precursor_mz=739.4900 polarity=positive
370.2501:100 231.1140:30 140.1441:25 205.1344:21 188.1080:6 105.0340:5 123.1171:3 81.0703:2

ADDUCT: [2M+H]+
NEUTRAL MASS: 369.2416
FORMULA: C22H31N3O2
FRAGMENTS: 370.2501 C22H32N3O2+, 231.1140 C13H15N2O2+, 205.1344 C12H17N2O+, 188.1080 C12H14NO+, 140.1441 C9H18N+
DIAGNOSTIC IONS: 105.0340 = benzoyl
GROUPS: amide; urea; benzene ring; piperidine
SMILES: O=C(NC1CCN(C(=O)c2ccccc2)CC1)NC1CC1C1CCCCC1
INSTRUMENT: Bruker timsTOF Pro 2
COLLISION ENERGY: stepped 20/40/60 eV
CCS: 290.1
